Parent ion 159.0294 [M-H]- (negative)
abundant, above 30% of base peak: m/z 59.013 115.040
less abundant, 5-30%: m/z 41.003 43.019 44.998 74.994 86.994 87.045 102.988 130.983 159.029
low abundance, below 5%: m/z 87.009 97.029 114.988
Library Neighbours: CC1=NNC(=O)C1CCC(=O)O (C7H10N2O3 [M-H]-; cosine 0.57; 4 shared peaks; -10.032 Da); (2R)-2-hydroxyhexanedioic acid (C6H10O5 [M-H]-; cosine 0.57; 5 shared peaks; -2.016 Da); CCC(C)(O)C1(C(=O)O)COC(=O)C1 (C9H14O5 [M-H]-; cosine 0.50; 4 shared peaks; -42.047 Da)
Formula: C6H8O5
Fragments: 115.040 C5H7O3-, 87.045 C4H7O2-, 59.013 C2H3O2-, 44.998 CHO2-, 43.019 C2H3O-, 41.003 C2HO-
Diagnostic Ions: 59.013 = acetate or sugar cross-ring ion
Smiles: O=C(O)CCCC(=O)C(=O)O
Name: 2-Oxoadipic acid
Main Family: Hominidae
Instrument: Orbitrap ID-X, MSn scans merged into one pseudo-MS2
Collision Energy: stepped or merged NCE 20/30/40/60
